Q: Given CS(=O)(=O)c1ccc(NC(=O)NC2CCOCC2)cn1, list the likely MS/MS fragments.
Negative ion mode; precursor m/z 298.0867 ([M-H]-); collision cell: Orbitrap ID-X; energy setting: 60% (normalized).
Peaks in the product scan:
<pre>
108.032:999 C5H4N2O-
171.023:419 C6H7N2O2S-
155.999:177 C5H4N2O2S-
92.037:147 C5H4N2-
183.011:31
</pre>
